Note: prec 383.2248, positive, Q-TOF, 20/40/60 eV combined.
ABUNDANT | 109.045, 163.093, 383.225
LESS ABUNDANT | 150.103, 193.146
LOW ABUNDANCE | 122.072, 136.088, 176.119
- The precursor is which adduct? [M+H]+
- Calculate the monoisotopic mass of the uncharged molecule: 382.2169
- Which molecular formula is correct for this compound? C22H27FN4O
- What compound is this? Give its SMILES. Cc1ccc(N2CCCN(C(=O)C3(c4ccc(F)cc4)CCCC3)CC2)nn1
- Assigned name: 1-[1-(4-fluorophenyl)cyclopentanecarbonyl]-4-(6-methylpyridazin-3-yl)-1,4-diazepane
